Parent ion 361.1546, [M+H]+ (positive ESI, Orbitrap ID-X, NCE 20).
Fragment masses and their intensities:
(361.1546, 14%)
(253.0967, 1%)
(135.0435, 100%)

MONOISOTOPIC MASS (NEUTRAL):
360.1474
Formula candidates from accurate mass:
C22H20N2O3 (-0.2 ppm), C19H24ClF3O (+1.5 ppm), C10H20F4N8S (+1.5 ppm), C17H29ClN2S2 (+3.5 ppm), C22H23ClF2 (+4.7 ppm); 42 CHNOPSFCl formulas within 5 ppm
What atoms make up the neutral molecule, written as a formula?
C22H20N2O3
Putative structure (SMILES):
c1ccc(NC(=O)c2cccc(C)c2)cc1NC(=O)c1ccccc1OC
